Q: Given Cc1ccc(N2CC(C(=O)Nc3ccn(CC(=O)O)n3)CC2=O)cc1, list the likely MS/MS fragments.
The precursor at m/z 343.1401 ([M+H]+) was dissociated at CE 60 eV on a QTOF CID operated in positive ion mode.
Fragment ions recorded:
dominant (> 30 %):
91.055 [C7H7+], 120.081 [C8H10N+]
intermediate (5–30 %):
77.039 [C6H5+], 93.070 [C7H9+], 96.056 [C4H6N3+], 122.072 [C6H8N3+], 150.067 [C7H8N3O+], 178.061 [C8H8N3O2+]
minor (≤ 5 %):
81.046 [C4H5N2+], 108.056 [C5H6N3+], 118.065 [C8H8N+], 122.035 [C5H4N3O+]
